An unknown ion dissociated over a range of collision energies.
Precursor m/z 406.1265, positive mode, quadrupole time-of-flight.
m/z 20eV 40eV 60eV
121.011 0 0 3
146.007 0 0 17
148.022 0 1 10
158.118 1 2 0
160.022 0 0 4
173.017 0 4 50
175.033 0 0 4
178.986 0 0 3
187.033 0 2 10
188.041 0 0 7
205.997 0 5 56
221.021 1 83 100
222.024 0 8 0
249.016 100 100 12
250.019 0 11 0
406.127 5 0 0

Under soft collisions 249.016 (C11H9N2OS2+) leads; under hard collisions 221.021 (C10H9N2S2+) leads.
Q: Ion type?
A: [M+H]+
Q: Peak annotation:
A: 249.016 C11H9N2OS2+; 221.021 C10H9N2S2+; 205.997 C9H6N2S2+; 173.017 C9H5N2S+; 146.007 C8H4NS+
Q: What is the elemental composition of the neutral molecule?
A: C19H23N3O3S2
Q: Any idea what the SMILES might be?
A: C(=O)(CSc1ncnc2sc3c(c12)CCC3)N1CCC(C(=O)OCC)CC1
